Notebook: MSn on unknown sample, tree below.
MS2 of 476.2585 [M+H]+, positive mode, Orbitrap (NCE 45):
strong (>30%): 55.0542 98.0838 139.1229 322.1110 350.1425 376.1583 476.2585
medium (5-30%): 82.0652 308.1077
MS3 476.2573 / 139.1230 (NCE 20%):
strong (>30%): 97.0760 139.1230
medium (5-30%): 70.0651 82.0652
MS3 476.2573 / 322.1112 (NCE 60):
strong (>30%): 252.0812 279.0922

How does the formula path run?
C26H31FN7O+, minus C18H16FN5O gives C8H15N2+
C26H31FN7O+, minus C9H18N2 gives C17H13FN5O+
FORMULA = C26H30FN7O
SMILES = COc1cc2c(-c3cnn4cc(N5CCC(N6CCN(C)CC6)CC5)cnc34)ccnc2cc1F
NAME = ALK2-IN-4
